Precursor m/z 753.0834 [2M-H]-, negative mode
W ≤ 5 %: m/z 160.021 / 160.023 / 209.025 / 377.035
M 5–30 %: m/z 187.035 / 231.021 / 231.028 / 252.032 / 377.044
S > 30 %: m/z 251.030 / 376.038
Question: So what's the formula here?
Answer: C14H11F4N3O3S
Question: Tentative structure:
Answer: O=C(Cn1c(-c2ccccc2F)csc1=O)NC(=O)NCC(F)(F)F
Question: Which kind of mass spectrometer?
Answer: Bruker timsTOF Pro 2
Question: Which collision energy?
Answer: 20/40/60 eV combined
Question: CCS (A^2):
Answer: 244.5
